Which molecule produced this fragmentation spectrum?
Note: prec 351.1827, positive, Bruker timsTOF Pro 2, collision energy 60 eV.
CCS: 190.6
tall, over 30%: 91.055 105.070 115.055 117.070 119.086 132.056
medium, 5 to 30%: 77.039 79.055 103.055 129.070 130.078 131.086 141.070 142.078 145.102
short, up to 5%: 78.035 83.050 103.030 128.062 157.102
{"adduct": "[M+H]+", "formula": "C20H22N4O2", "smiles": "Cc1ccc(C2(C(=O)NCc3nc4cccnc4[nH]3)CCOCC2)cc1"}
